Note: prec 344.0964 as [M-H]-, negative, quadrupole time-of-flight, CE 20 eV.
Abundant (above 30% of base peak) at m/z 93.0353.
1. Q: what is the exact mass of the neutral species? 345.1035
2. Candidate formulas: C18H19NO4S (+0.6 ppm), C11H16F5N5S (-2.8 ppm), C10H19Cl2F2N7 (-3.0 ppm), C16H22ClFNO2P (-6.9 ppm); 72 CHNOPSFCl formulas within 10 ppm
3. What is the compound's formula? C18H19NO4S
4. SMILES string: O=C(CCCOc1ccccc1)NC1CS(=O)(=O)c2ccccc21
5. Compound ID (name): N-(1,1-dioxo-2,3-dihydro-1lambda6-benzothiophen-3-yl)-4-phenoxybutanamide
